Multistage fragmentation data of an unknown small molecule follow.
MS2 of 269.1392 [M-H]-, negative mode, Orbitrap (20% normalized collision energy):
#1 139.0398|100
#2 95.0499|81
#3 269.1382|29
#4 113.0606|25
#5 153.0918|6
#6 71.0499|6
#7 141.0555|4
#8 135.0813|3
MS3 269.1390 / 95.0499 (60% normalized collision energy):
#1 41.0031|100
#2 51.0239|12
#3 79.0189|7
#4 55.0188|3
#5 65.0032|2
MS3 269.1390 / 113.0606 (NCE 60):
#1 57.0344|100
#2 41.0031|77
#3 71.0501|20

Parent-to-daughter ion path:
C14H21O5-, minus C8H14O4 gives C6H7O-
C14H21O5-, minus C8H12O3 gives C6H9O2-
Write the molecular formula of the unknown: C14H22O5
Any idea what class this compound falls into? Pyrans / Pyranones and derivatives
Output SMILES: Cc1c(O)cc(CC(O)C(C)C(O)C(C)C)oc1=O
